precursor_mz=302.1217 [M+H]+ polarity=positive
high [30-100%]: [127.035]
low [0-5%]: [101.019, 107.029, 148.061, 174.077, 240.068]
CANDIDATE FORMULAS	C10H19N7S2 (+0.3 ppm), C15H13F2N5 (+1.7 ppm), C9H23N3O4S2 (+4.7 ppm); 16 CHNOPSFCl formulas within 5 ppm
FORMULA	C15H13F2N5
FRAGMENTS	127.035 C7H5F2+
SMILES	Fc1cccc(F)c1CNc1ncnc2c1ncn2C1CC1
INSTRUMENT	Orbitrap ID-X
COLLISION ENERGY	NCE 60%
